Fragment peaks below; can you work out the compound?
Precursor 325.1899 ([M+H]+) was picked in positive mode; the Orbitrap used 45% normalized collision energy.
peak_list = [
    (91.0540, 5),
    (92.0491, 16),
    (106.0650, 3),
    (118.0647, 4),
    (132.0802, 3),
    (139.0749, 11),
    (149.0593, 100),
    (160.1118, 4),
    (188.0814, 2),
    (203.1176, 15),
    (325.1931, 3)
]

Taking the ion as [M+H]+, the neutral mass is 325.1899 - 1.0073 = 324.1826 Da.
14 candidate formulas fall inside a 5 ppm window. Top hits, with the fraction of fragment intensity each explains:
C15H25ClN6 -0.9 ppm, 33%
C20H24N2O2 -3.6 ppm, 99%
C12H26ClFN6O -4.4 ppm, 61%
best_formula=C20H24N2O2 ppm_error=-3.6 rdbe=10
Formulas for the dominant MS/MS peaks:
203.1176 C12H15N2O+, loss of C8H10O
160.1118 C11H14N+, loss of C9H11NO2
149.0593 C9H9O2+, loss of C11H16N2
132.0802 C9H10N+, loss of C11H15NO2
118.0647 C8H8N+, loss of C12H17NO2
106.0650 C7H8N+, loss of C13H17NO2
92.0491 C6H6N+, loss of C14H19NO2
91.0540 C7H7+, loss of C13H18N2O2
Fragments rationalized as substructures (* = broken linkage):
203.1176 *C(=O)N1CCC(Cc2cccnc2)CC1
160.1118 *CCC(CC*)Cc1cccnc1
149.0593 *C(=O)c1ccc(C)c(OC)c1
106.0650 *C(*)Cc1cccnc1
The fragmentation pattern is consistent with c1(CC2CCN(C(=O)c3ccc(C)c(OC)c3)CC2)cccnc1, formula C20H24N2O2.
